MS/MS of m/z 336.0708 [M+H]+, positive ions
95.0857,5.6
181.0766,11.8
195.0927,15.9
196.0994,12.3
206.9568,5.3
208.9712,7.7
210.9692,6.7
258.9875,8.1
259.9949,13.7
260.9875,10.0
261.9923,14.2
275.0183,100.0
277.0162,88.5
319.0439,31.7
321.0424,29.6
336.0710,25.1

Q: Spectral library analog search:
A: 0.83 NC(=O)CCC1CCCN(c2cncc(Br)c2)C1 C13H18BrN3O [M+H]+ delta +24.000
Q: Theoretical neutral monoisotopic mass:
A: 335.0633
Q: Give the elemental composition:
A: C15H18BrN3O
Q: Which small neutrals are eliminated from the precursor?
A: H3N (ammonia) to 319.0439
Q: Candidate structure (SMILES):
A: c1cc(Br)cc(C#N)c1N1CCCC(CCC(N)=O)C1
Q: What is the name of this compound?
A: 3-[1-(4-bromo-2-cyanophenyl)piperidin-3-yl]propanamide
Q: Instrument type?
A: Bruker timsTOF Pro 2
Q: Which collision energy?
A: 20/40/60 eV combined
Q: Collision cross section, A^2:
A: 167.1
